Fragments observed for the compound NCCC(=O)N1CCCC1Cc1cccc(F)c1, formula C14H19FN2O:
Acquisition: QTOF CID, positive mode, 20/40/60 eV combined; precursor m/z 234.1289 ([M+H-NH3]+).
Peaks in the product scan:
70.065 3 C4H8N+
83.029 14
103.055 4
109.045 100 C7H6F+
115.054 14 C9H7+
123.062 3 C8H8F+
133.045 14 C9H6F+
135.061 23 C9H8F+
146.053 7 C10H7F+
147.061 4 C10H8F+
148.068 2 C10H9F+
161.078 7 C11H10F+
163.092 8 C11H12F+
178.102 6 C11H13FN+
206.098 19 C12H13FNO+
234.129 79 C14H17FNO+
CCS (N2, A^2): 147.1
